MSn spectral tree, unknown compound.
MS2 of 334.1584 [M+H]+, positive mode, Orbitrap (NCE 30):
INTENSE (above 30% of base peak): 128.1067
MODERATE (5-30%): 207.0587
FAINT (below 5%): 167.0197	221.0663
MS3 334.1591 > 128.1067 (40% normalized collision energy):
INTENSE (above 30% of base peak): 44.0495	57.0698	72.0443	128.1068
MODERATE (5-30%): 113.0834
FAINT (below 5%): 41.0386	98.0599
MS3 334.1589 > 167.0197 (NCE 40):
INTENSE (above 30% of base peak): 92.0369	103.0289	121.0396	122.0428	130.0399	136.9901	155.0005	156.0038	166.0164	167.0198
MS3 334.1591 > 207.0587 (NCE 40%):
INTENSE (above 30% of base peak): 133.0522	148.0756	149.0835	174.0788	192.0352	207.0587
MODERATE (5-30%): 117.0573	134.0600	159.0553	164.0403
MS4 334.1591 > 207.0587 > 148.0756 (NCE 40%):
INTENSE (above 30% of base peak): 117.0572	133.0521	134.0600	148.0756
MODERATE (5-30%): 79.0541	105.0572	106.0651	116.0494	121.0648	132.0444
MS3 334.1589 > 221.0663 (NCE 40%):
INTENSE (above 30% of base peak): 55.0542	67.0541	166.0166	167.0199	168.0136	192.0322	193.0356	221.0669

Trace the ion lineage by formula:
C17H24N3O2S+ -(C10H10N2OS)-> C7H14NO+
C17H24N3O2S+ -(C7H13NO)-> C10H11N2OS+ -(CHNS)-> C9H10NO+
- What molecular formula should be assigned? C17H23N3O2S
- Elucidated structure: COc1ccc(-c2cnc(SCCNC(=O)C(C)(C)C)[nH]2)cc1
